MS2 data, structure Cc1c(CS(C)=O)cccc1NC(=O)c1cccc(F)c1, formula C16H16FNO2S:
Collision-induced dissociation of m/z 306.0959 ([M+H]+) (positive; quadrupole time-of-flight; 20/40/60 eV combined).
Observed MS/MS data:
s, >30%	242.0982 [C15H13FNO+],123.0247 [C7H4FO+],95.0296 [C6H4F+]
m, 5-30%	146.0601 [C9H8NO+],75.0229 [C6H3+]
w, <5%	224.0880 [C15H11FN+],128.0501,121.0651,74.0156 [C6H2+]
